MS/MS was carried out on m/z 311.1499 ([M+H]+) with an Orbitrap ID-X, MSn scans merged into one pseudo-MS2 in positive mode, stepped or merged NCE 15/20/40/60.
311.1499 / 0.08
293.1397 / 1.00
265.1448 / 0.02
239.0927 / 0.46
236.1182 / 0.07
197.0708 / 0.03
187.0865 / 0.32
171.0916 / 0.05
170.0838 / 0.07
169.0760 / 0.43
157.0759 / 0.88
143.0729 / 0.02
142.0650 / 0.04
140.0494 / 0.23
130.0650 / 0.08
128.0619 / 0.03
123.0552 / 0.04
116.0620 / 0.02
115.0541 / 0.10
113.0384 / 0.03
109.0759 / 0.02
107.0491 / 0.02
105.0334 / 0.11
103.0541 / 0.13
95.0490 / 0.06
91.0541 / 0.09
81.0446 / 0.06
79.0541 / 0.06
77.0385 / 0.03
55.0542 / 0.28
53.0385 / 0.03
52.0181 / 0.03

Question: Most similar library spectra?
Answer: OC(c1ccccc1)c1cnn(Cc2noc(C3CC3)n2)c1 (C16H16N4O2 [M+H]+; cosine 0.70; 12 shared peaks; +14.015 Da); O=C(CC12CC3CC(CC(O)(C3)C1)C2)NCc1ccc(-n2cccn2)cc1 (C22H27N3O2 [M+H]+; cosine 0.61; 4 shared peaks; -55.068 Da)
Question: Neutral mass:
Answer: 310.1430
Question: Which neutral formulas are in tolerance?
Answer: C17H26OS2 (+0.4 ppm), C17H18N4O2 (-1.1 ppm), C14H24F2O3S (+3.9 ppm), C12H21F3N4S (-4.1 ppm); 18 CHNOPSFCl formulas within 5 ppm
Question: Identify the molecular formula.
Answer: C17H18N4O2
Question: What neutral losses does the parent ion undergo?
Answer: H2O (water) to 293.1397
Question: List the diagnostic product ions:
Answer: 91.0541 = benzyl/tropylium
Question: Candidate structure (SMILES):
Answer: OC(c1ccccc1)c1cnn(Cc2nc(CC3CC3)no2)c1
